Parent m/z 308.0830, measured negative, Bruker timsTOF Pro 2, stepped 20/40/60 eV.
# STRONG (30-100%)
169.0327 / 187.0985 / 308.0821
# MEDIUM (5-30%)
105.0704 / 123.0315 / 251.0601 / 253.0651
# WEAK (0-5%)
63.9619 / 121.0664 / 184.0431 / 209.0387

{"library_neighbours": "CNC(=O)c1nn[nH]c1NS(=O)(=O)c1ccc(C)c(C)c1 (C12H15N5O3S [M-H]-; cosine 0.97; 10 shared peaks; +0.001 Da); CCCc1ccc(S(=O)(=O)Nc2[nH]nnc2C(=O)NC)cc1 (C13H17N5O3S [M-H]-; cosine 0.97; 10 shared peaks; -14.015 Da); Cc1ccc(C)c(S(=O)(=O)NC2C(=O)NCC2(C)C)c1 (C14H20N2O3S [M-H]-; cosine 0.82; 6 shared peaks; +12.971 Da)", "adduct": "[M-H]-", "formula": "C12H15N5O3S", "fragments": "251.0601 C10H11N4O2S-, 184.0431 C8H10NO2S-, 169.0327 C8H9O2S-, 123.0315 C4H3N4O-, 105.0704 C8H9-", "smiles": "CNC(=O)c1nn[nH]c1NS(=O)(=O)c1ccc(C)cc1C"}
